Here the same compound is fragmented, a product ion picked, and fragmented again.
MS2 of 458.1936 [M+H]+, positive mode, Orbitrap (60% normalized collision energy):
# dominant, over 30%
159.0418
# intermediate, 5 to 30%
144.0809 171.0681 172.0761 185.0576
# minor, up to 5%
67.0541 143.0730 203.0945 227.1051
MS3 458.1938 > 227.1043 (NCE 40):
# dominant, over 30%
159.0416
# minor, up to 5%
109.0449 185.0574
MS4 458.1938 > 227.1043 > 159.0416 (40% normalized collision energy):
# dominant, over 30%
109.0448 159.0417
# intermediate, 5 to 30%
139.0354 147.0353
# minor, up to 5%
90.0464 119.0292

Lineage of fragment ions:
C26H27F3NO3+ -(C13H13NO3)-> C13H14F3+ -(C5H8)-> C8H6F3+
{"formula": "C26H26F3NO3", "name": "Etrasimod", "smiles": "O=C(O)CC1CCc2c1[nH]c1ccc(OCc3ccc(C4CCCC4)c(C(F)(F)F)c3)cc21"}
